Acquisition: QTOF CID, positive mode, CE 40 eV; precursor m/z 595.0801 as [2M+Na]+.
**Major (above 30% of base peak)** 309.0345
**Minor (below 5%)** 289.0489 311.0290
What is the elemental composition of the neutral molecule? C11H14N2O3S2
